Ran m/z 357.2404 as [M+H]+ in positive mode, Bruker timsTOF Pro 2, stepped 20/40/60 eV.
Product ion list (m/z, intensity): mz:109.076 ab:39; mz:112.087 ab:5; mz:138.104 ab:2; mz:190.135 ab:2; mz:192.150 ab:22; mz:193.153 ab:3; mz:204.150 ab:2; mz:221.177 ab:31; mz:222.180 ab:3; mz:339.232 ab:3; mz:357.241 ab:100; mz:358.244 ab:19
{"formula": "C19H28N6O", "groups": "amide; pyrrolidine; pyrazole", "smiles": "Cc1c(CC(=O)N2CC(c3nc(C(C)C)n[nH]3)C(C3CC3)C2)cnn1C"}
